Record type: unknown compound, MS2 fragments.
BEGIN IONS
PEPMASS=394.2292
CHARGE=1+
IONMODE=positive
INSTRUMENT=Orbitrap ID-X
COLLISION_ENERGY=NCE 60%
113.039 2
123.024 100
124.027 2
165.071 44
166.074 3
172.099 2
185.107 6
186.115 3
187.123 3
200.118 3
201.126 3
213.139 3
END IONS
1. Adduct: [M+H]+
2. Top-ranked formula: C24H28FN3O
3. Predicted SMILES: CN1CCN2c3c(cccc31)C1CN(CCCC(=O)c3ccc(F)cc3)CCC12
4. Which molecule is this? lumateperone
